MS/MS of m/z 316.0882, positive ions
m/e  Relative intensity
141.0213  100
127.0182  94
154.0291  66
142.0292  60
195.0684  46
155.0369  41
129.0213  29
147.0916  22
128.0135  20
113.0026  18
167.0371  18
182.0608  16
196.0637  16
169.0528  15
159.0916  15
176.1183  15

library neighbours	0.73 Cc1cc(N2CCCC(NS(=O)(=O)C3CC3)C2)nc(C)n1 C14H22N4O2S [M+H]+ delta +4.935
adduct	[M+H]+
candidate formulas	C13H18ClN3O2S (+0.3 ppm), C8H15F2N5O4S (-1.1 ppm), C21H14ClN (-1.8 ppm), C9H16F2N3O5P (+4.3 ppm), C10H16ClF6NO (-4.9 ppm); 31 CHNOPSFCl formulas within 5 ppm
formula	C13H18ClN3O2S
smiles	O=S(=O)(NC1CCCN(c2ccncc2Cl)C1)C1CC1
instrument	Orbitrap ID-X
collision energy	NCE 60%
